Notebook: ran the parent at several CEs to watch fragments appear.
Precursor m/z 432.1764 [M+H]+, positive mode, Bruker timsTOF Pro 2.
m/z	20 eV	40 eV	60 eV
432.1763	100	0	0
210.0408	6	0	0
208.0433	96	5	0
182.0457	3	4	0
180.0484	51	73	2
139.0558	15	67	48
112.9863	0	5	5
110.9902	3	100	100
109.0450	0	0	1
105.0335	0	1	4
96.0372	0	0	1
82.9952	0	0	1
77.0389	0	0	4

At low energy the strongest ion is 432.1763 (C22H27FN3O3S+), but at high energy 110.9902 (C5H3OS+) outgrows it.
fragments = 139.0558 C8H8FO+; 110.9902 C5H3OS+
formula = C22H26FN3O3S
smiles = COc1ccc(CN2CCN(C(=O)C3CCCN3C(=O)c3cccs3)CC2)cc1F
